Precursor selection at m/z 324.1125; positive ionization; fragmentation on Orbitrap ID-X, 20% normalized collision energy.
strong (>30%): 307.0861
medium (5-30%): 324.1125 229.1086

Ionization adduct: [M+H]+. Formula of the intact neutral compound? C13H17N5O3S. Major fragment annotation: 307.0861 C13H15N4O3S+, 229.1086 C12H13N4O+. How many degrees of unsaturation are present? 8. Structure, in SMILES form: n1c(NC(N)=NS(C)(=O)=O)nc2ccc(OCC)cc2c1C.
